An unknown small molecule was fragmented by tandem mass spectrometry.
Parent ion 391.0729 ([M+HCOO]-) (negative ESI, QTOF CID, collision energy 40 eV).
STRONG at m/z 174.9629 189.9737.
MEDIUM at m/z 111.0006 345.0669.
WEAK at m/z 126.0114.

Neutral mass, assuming [M+HCOO]-: 391.0729 - 44.9982 = 346.0747 Da.
Only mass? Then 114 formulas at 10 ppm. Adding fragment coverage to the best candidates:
C12H15FN4O5S -0.1 ppm, 100%
C8H11F5N8S -0.2 ppm, 100%
C7H14Cl2F2N10 -0.3 ppm, 100%
C14H19ClN2O4S -2.0 ppm, 100%
C9H13F3N4O7 +3.1 ppm, 100%
Coverage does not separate C14H19ClN2O4S from C8H11F5N8S; the formula is C14H19ClN2O4S (-2.0 ppm, RDBE 6).
Product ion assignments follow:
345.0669 C14H18ClN2O4S-, loss of formic acid from the adduct (CH2O2)
189.9737 C6H5ClNO2S-, loss of C9H15NO4
174.9629 C6H4ClO2S-, loss of C9H16N2O4
111.0006 C6H4Cl-, loss of C9H16N2O6S
Cleavage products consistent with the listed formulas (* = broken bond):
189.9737 *N(*)S(=O)(=O)c1ccc(Cl)cc1
174.9629 *S(=O)(=O)c1ccc(Cl)cc1
111.0006 *c1ccc(Cl)cc1
Identified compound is 1-(4-chlorobenzenesulfonyl)-N-(2-hydroxyethyl)piperidine-4-carboxamide; C14H19ClN2O4S; O=C(NCCO)C1CCN(S(=O)(=O)c2ccc(Cl)cc2)CC1
Isomers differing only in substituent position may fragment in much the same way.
